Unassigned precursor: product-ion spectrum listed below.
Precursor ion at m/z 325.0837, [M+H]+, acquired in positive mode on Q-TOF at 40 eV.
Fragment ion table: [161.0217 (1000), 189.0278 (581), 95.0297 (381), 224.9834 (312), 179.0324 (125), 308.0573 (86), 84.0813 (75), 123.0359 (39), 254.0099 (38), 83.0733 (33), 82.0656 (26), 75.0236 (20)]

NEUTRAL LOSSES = H3N (ammonia) to 308.0573
FORMULA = C12H15F3N2O3S
RDBE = 5
SMILES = NCC1CCCN1S(=O)(=O)c1cccc(OC(F)(F)F)c1
